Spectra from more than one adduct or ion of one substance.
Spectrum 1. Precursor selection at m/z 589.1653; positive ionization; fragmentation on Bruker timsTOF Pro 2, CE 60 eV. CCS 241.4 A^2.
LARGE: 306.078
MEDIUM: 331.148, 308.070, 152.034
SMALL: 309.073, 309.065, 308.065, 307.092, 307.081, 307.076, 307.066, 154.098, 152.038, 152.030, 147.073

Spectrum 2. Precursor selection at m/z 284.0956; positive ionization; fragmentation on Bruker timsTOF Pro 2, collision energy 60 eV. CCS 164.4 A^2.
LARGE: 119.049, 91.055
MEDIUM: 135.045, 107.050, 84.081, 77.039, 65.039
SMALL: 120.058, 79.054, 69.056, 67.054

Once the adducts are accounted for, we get 283.0880 from 589.1653 as [2M+Na]+; 283.0883 from 284.0956 as [M+H]+.
FORMULA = C13H17NO4S
FRAGMENTS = from the [M+H]+ precursor, 119.049 C8H7O+, 107.050 C7H7O+, 91.055 C7H7+, 84.081 C5H10N+, 65.039 C5H5+
SMILES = O=S(=O)(NCC1CCCO1)c1ccc2c(c1)CCO2
